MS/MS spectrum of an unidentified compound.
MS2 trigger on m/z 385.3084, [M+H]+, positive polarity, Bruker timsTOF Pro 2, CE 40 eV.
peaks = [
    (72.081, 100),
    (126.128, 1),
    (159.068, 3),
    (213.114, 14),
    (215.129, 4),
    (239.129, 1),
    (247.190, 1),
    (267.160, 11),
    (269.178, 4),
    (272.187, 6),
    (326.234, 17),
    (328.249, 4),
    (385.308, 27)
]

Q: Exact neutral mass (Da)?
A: 384.3001
Q: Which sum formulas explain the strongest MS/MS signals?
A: 326.234 C19H28N5+, 272.187 C15H22N5+, 267.160 C16H19N4+, 213.114 C12H13N4+, 72.081 C4H10N+
Q: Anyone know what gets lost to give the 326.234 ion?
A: C3H9N
Q: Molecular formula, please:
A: C22H36N6
Q: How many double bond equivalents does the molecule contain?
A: 8
Q: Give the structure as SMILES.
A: C1(CN(C)CC)CCN(c2ccc(C#N)c(N3CCC(CN(C)CC)C3)n2)C1
